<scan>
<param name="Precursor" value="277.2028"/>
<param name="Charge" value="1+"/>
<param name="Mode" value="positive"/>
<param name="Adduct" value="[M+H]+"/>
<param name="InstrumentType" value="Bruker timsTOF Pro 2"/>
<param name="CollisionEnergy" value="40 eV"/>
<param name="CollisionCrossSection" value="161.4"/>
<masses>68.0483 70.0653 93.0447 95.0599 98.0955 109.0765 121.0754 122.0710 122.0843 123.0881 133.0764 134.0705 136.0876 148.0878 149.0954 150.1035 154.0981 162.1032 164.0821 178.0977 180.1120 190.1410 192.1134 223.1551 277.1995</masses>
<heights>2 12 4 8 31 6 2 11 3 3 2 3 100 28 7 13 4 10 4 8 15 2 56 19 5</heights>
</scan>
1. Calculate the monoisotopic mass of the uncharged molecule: 276.1950
2. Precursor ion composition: C15H25N4O+
3. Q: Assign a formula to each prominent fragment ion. 223.1551 C11H19N4O+; 192.1134 C10H14N3O+; 148.0878 C8H10N3+; 136.0876 C7H10N3+; 98.0955 C6H12N+
4. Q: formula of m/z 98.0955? C6H12N+
5. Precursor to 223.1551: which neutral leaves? C4H6
6. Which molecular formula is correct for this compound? C15H24N4O
7. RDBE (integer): 6
8. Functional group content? tertiary amine, aniline nitrogen, morpholine, pyrimidine
9. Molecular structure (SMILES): Cc1cc(N2CCOC(CN(C)CC3CC3)C2)ncn1
